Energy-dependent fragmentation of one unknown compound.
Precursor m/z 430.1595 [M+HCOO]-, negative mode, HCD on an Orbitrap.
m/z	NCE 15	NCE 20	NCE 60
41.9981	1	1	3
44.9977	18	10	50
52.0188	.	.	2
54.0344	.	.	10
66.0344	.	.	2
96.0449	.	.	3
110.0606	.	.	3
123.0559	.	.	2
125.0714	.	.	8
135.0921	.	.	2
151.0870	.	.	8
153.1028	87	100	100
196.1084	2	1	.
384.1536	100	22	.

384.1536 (C18H21F3N3O3-) rules the low-energy spectrum, and 153.1028 (C8H13N2O-) rules the high-energy one.
What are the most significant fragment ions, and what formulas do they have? 384.1536 C18H21F3N3O3-, 153.1028 C8H13N2O-, 54.0344 C3H4N-. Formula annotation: C18H22F3N3O3. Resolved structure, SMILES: O=C(NC1CC1)C1CCCN1C(=O)NCCc1ccc(OC(F)(F)F)cc1.
